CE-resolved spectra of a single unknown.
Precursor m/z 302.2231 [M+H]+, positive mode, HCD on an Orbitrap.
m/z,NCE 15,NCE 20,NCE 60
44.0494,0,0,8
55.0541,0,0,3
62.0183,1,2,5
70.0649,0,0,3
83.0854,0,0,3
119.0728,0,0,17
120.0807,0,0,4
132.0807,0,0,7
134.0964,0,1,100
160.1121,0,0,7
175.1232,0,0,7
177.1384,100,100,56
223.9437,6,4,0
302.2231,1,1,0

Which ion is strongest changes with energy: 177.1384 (C11H17N2+) at the low end, 134.0964 (C9H12N+) at the high end.
formula	C18H27N3O
smiles	Cc1cccc(N2CCN(C(=O)NC3CCCCC3)CC2)c1
